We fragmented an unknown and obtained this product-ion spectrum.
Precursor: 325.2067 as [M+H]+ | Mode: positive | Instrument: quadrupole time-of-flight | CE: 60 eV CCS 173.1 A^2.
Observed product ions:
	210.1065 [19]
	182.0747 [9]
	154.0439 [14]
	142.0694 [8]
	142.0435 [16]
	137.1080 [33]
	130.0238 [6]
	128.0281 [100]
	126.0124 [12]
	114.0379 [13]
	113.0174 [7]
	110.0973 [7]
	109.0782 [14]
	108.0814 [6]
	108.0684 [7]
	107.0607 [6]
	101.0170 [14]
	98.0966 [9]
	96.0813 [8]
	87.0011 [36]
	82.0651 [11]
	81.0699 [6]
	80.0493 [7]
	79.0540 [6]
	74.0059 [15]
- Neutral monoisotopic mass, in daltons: 324.1984
- Dominant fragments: 210.1065 C10H16N3S+; 154.0439 C6H8N3S+; 142.0435 C5H8N3S+; 137.1080 C8H13N2+; 128.0281 C4H6N3S+; 126.0124 C4H4N3S+; 101.0170 C3H5N2S+; 87.0011 C2H3N2S+
- Seeing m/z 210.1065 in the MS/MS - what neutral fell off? C6H13NO
- What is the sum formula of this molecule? C16H28N4OS
- What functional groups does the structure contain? tertiary amine, aniline nitrogen, piperidine, morpholine
- Write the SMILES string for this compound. Cc1nsc(N2CCC(CCN3CC(C)OC(C)C3)CC2)n1
